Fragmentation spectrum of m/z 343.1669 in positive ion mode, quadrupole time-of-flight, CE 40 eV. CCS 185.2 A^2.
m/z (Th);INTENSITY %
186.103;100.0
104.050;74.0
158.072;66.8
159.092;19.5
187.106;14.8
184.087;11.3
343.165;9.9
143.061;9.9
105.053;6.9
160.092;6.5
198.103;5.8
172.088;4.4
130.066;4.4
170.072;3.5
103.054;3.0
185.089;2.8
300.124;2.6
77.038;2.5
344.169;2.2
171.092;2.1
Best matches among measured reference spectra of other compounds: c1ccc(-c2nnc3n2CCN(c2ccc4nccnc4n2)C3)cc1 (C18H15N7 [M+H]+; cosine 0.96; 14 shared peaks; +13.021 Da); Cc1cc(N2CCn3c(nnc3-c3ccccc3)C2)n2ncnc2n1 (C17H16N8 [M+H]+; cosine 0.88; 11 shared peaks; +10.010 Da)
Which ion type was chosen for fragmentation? [M+H]+
Which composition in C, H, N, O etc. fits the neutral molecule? C20H18N6
Annotate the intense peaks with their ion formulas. 198.103 C12H12N3+, 186.103 C11H12N3+, 184.087 C11H10N3+, 172.088 C10H10N3+, 170.072 C10H8N3+, 158.072 C9H8N3+, 143.061 C9H7N2+
Which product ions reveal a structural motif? 77.038 = phenyl
Structural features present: benzene ring; pyrimidine
2D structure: Cc1ccc2ncnc(N3CCn4c(nnc4-c4ccccc4)C3)c2c1
